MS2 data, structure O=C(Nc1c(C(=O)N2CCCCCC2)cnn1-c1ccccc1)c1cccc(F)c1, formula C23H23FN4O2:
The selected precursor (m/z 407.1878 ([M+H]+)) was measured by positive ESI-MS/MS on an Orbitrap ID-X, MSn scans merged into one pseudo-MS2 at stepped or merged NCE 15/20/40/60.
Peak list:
55.0543 20
75.0229 27
100.1117 55
113.0396 15
123.0238 100
123.0350 18
308.0830 88
407.1878 20
